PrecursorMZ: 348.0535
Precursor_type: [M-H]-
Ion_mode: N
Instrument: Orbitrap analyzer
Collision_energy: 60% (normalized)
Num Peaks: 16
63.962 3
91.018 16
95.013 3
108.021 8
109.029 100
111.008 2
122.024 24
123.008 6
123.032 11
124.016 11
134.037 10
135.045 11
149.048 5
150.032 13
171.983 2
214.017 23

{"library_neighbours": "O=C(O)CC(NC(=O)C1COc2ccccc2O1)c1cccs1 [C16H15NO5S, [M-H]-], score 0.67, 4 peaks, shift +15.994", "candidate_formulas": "C8H18F2N5O2PS2 (0.0 ppm), C11H13ClF5N3O2 (-2.5 ppm), C10H14ClFN7O2P (-3.3 ppm), C16H15NO6S (-3.5 ppm), C12H17ClN3O5P (+3.8 ppm); 54 CHNOPSFCl formulas within 5 ppm", "formula": "C16H15NO6S", "precursor_ion": "C16H14NO6S-", "groups": "carboxylic acid, sulfonamide, benzene ring", "smiles": "O=C(O)c1ccc(CNS(=O)(=O)c2ccc3c(c2)OCCO3)cc1"}
